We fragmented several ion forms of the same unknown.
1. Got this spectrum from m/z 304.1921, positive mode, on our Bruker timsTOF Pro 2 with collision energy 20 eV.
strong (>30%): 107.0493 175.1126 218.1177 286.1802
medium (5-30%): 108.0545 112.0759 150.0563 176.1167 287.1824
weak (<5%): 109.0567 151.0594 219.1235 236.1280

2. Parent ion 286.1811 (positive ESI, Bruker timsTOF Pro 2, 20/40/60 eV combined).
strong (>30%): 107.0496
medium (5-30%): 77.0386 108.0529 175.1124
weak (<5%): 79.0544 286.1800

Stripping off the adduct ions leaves 303.1848 from 304.1921 as [M+H]+, 303.1844 from 286.1811 as [M+H-H2O]+.
1. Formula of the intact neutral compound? C18H25NO3
2. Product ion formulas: from the [M+H-H2O]+ precursor, 175.1124 C12H15O+, 107.0496 C7H7O+, 77.0386 C6H5+
3. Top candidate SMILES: CC(O)(C(=O)NCc1ccc(OC2CCCC2)cc1)C1CC1
